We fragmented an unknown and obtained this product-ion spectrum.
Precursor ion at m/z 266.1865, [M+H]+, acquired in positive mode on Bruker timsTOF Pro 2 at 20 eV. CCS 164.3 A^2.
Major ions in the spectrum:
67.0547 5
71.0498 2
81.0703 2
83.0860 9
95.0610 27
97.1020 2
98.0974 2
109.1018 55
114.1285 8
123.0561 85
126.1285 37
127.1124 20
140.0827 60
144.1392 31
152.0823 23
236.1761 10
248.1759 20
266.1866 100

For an [M+H]+ ion, the uncharged species has mass 266.1865 - 1.0073 = 265.1792 Da.
Within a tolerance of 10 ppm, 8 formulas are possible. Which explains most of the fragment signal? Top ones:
C14H23N3O2 +0.7 ppm, 95%
C11H24FN3O3 -3.6 ppm, 28%
C9H24ClN7 +4.0 ppm, 36%
C12H28NO3P -5.5 ppm, 28%
C12H22F3N3 +10.0 ppm, 36%
m/z 140.0827 fits C14H23N3O2 (as C6H10N3O+) and rules out C9H24ClN7.
Assigned: C14H23N3O2; ppm error +0.7; rings + double bonds 5.
Consistent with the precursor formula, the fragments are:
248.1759 C14H22N3O+, loss of water (H2O)
152.0823 C7H10N3O+, loss of C7H14O
144.1392 C8H18NO+, loss of C6H6N2O
140.0827 C6H10N3O+, loss of C8H14O
127.1124 C8H15O+, loss of C6H9N3O
126.1285 C8H16N+, loss of C6H8N2O2
123.0561 C6H7N2O+, loss of C8H17NO
109.1018 C8H13+, loss of C6H11N3O2
95.0610 C5H7N2+, loss of C9H17NO2
Substructure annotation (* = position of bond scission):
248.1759 *CCC(CNC(=O)Cc1cnn(C)c1)C(*)C(C)C
152.0823 *CNC(=O)Cc1cnn(C)c1
144.1392 *NCC1CCOC1C(C)C
140.0827 *NC(=O)Cc1cnn(C)c1
We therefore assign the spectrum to n1(C)cc(CC(=O)NCC2CCOC2C(C)C)cn1, a compound of formula C14H23N3O2.
